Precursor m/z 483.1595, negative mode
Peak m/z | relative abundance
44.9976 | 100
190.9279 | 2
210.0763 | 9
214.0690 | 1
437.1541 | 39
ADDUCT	[M+HCOO]-
FORMULA	C24H26N2O4S
RDBE	13
SMILES	COc1cc(C(=O)NCC(c2cccs2)N2CCc3ccccc32)cc(OC)c1OC
INSTRUMENT	Orbitrap ID-X
COLLISION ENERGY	NCE 20
